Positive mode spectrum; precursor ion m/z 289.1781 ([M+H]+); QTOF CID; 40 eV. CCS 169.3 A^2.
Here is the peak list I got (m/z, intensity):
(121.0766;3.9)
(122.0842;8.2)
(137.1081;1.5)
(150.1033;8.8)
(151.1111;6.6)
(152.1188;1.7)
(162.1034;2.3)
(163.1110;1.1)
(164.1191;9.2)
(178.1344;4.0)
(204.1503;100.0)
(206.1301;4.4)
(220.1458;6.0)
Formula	C14H20N6O
Rdbe	8
Smiles	CCc1nc(C)cc(N2CCC(O)(Cn3ccnn3)C2)n1
